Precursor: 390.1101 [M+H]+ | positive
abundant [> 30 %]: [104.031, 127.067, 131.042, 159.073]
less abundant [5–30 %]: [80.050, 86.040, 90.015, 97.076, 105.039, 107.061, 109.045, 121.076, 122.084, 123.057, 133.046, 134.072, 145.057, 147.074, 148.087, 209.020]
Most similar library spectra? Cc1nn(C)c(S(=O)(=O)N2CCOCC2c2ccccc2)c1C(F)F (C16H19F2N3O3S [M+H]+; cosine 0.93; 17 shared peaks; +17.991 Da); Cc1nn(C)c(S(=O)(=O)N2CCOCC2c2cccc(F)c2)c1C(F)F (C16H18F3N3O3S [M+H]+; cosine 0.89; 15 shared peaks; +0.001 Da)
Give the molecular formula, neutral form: C16H18F3N3O3S
Top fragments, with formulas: 147.074 C6H9F2N2+, 145.057 C6H7F2N2+, 131.042 C5H5F2N2+, 127.067 C6H8FN2+, 97.076 C5H9N2+
Lost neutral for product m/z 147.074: C10H10FNO3S
What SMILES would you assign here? Cc1nn(C)c(S(=O)(=O)N2CCOCC2c2ccc(F)cc2)c1C(F)F
Proposed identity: 4-{[4-(difluoromethyl)-1,3-dimethyl-1H-pyrazol-5-yl]sulfonyl}-3-(4-fluorophenyl)morpholine
MS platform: Bruker timsTOF Pro 2
Collision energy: 60 eV
Collision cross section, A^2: 173.7
